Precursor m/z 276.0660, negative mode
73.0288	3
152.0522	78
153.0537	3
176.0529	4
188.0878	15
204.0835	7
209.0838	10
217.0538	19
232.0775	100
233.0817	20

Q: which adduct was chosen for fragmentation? [M-H]-. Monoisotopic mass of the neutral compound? 277.0750. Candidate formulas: C14H12FNO4 (-6.4 ppm), C7H14F3N3O3S (+8.9 ppm), C9H15F4NO2S (-9.7 ppm); 38 CHNOPSFCl formulas within 10 ppm. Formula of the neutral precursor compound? C14H12FNO4. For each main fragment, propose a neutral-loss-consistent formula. 232.0775 C13H11FNO2-, 204.0835 C12H11FNO-, 188.0878 C12H11FN-, 152.0522 C8H7FNO-. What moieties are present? carboxylic acid; amide; benzene ring; furan; aryl fluoride. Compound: 5-{[(3-fluoro-5-methylphenyl)formamido]methyl}furan-2-carboxylic acid. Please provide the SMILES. Cc1cc(F)cc(C(=O)NCc2ccc(C(=O)O)o2)c1. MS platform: Bruker timsTOF Pro 2. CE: 20 eV. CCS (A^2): 165.3.
